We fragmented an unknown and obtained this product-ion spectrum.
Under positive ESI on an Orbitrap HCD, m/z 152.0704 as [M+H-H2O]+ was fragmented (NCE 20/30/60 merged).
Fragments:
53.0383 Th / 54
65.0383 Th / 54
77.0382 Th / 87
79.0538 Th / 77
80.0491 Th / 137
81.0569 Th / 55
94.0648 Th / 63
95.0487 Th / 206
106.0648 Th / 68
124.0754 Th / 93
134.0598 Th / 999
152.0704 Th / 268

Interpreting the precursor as [M+H-H2O]+ gives M = 152.0704 + 17.0033, i.e. 169.0737 Da.
Candidate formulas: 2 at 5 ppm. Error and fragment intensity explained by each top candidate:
C8H11NO3 -1.2 ppm, 100%
Top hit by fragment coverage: C8H11NO3 [-1.2 ppm, RDBE 4]
Observed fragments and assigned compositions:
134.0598 C8H8NO+, loss of water (H2O)
124.0754 C7H10NO+, loss of carbon monoxide (CO)
106.0648 C7H8N+, loss of CH2O2
94.0648 C6H8N+, loss of C2H2O2
81.0569 C5H7N+, loss of C3H3O2
80.0491 C5H6N+, loss of C3H4O2
Spectrum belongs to pyridoxine (C8H11NO3); structure given as Cc1ncc(CO)c(CO)c1O.
What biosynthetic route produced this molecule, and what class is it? Alkaloids / Nicotinic acid alkaloids
Occurs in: Homo sapiens, Escherichia coli
